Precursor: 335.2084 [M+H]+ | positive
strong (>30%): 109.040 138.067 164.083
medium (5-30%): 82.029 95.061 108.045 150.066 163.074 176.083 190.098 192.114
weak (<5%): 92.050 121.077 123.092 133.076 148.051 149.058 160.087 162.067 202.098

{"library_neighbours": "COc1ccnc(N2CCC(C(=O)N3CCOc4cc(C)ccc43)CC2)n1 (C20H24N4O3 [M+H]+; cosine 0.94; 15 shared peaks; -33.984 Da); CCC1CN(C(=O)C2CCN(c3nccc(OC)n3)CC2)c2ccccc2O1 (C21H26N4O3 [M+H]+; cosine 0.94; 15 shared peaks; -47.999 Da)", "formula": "C17H26N4O3", "rdbe": "7", "smiles": "C1CC(C(=O)N(C)CC2CCOC2)CCN1c1nccc(OC)n1", "instrument": "Bruker timsTOF Pro 2", "collision_energy": "60 eV", "ccs": "170.1"}
